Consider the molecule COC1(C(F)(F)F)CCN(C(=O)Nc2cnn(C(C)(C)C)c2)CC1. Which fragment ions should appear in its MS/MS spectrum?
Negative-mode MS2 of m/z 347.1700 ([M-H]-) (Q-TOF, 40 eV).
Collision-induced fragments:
S [over 30%] | 130.048, 110.042, 108.021
M [5 to 30%] | 246.085
